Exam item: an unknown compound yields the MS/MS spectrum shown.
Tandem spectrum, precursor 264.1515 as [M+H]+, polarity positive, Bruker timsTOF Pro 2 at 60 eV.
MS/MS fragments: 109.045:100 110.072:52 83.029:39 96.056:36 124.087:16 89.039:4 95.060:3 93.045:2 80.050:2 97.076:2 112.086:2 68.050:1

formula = C14H18FN3O
name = 2-(5-{[(4-fluorophenyl)methyl]amino}-3,4-dimethyl-1H-pyrazol-1-yl)ethan-1-ol
smiles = c1(CNc2c(C)c(C)nn2CCO)ccc(F)cc1
